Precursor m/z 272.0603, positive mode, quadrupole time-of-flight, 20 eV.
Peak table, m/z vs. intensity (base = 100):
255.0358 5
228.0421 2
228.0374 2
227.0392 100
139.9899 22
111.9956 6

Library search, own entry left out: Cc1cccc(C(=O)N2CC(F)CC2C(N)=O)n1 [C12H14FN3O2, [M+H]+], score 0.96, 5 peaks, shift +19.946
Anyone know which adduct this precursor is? [M+H]+
Exact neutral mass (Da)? 271.0524
Which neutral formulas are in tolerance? C8H12ClF2N3O3 (-1.9 ppm), C11H11ClFN3O2 (+2.4 ppm), C7H9F4N5S (+5.7 ppm), C11H14ClN3OS (-5.9 ppm); 32 CHNOPSFCl formulas within 10 ppm
Molecular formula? C11H11ClFN3O2
Precursor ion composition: C11H12ClFN3O2+
Fragment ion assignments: 227.0392 C10H9ClFN2O+; 139.9899 C6H3ClNO+
Groups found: amide, pyridine, pyrrolidine, aryl chloride
Any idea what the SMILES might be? NC(=O)C1CC(F)CN1C(=O)c1ccc(Cl)cn1
